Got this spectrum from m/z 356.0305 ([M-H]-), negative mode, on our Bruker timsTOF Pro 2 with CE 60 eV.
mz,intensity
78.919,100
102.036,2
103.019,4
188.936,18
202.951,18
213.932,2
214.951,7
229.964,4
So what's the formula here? C15H17BrFNO3. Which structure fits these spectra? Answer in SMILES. O=C(NC1COc2cc(F)c(Br)cc21)C1(O)CCCCC1.
